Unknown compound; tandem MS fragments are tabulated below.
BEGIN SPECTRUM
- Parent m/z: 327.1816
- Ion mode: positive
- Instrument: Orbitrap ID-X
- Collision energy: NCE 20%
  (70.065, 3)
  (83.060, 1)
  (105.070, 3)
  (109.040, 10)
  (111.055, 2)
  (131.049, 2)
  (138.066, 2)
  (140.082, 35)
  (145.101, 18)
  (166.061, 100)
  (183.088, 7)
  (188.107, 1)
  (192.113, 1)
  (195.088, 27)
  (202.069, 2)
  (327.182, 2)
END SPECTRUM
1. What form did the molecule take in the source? [M+H]+
2. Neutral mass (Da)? 326.1743
3. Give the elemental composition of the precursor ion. C18H23N4O2+
4. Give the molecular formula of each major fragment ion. 195.088 C8H11N4O2+, 166.061 C7H8N3O2+, 145.101 C11H13+, 140.082 C6H10N3O+, 109.040 C5H5N2O+
5. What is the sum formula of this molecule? C18H22N4O2
6. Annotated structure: CC1(C)CN(C(=O)NCc2nc(C3CC3)no2)C1c1ccccc1
7. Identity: N-[(3-cyclopropyl-1,2,4-oxadiazol-5-yl)methyl]-3,3-dimethyl-2-phenylazetidine-1-carboxamide
